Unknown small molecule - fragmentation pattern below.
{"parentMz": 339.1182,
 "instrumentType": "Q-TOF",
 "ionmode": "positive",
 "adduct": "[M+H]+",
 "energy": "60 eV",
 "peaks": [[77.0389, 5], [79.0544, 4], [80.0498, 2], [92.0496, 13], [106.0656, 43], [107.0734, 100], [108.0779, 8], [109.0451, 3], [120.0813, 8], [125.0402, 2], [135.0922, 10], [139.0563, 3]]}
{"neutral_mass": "338.1100", "precursor_ion": "C16H20FN2O3S+", "fragments": "135.0922 C8H11N2+; 120.0813 C8H10N+; 107.0734 C7H9N+; 106.0656 C7H8N+; 92.0496 C6H6N+; 77.0389 C6H5+", "diagnostic_ions": "109.0451 = fluorobenzyl, 77.0389 = phenyl", "formula": "C16H19FN2O3S", "smiles": "COc1ccc(S(=O)(=O)NCCc2ccc(C)nc2)c(C)c1F"}
